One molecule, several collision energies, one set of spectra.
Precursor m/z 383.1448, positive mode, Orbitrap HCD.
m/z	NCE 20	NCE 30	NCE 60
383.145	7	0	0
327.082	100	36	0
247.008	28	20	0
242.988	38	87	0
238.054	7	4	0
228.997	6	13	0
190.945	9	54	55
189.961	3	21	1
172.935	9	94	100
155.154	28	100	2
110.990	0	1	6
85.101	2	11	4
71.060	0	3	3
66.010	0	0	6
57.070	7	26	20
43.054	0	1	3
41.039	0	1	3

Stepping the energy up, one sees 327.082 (C13H20BrN4O+) lose its lead to 172.935 (C4H2BrN2O+).
1. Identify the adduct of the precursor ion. [M+H]+
2. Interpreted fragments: 327.082 C13H20BrN4O+; 242.988 C7H8BrN4O+; 228.997 C8H10BrN2O+; 172.935 C4H2BrN2O+; 155.154 C9H19N2+; 85.101 C6H13+; 57.070 C4H9+
3. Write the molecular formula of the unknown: C17H27BrN4O
4. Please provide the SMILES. CCC(CC)CN(CCC#N)C(=O)c1nn(C(C)(C)C)cc1Br
5. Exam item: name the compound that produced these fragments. 4-bromo-1-tert-butyl-N-(2-cyanoethyl)-N-(2-ethylbutyl)-1H-pyrazole-3-carboxamide
